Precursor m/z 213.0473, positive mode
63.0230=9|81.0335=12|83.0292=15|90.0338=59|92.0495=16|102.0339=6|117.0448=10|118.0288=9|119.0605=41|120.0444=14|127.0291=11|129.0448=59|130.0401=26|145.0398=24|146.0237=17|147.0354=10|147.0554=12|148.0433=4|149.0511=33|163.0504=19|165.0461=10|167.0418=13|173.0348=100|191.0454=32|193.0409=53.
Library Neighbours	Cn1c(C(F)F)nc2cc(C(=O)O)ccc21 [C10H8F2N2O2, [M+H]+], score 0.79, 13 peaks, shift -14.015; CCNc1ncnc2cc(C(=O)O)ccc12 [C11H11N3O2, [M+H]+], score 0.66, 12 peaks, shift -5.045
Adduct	[M+H]+
Neutral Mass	212.0397
Formula	C9H6F2N2O2
Smiles	O=C(O)c1ccc2nc(C(F)F)[nH]c2c1
Instrument	Orbitrap ID-X
Collision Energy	NCE 60%
